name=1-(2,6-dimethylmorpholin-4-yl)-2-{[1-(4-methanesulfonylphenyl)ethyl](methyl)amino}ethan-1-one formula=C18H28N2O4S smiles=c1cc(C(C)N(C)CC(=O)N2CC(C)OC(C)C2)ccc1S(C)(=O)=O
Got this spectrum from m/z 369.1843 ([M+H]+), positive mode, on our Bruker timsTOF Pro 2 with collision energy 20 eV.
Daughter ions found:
116.1075;11 "C6H14NO+",183.0483;6 "C9H11O2S+",187.1449;100 "C9H19N2O2+",226.0896;18 "C11H16NO2S+",369.1850;72 "C18H29N2O4S+"
Collision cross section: 184.1
